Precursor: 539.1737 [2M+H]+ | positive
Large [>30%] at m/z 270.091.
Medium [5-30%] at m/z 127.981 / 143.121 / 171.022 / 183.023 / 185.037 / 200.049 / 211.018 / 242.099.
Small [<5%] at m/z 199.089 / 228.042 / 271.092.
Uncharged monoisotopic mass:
269.0834
Elemental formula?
C11H15N3O3S
Determine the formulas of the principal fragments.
270.091 C11H16N3O3S+; 228.042 C8H10N3O3S+; 200.049 C7H10N3O2S+; 185.037 C7H9N2O2S+; 171.022 C6H7N2O2S+; 127.981 C4H2NO2S+
RDB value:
6
Can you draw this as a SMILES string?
CC(C)N1CCN(C(=O)c2csc(=O)[nH]2)CC1=O
Best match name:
4-(2-oxo-2,3-dihydro-1,3-thiazole-4-carbonyl)-1-(propan-2-yl)piperazin-2-one
Instrument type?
Bruker timsTOF Pro 2
Energy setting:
40 eV
CCS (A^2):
214.1
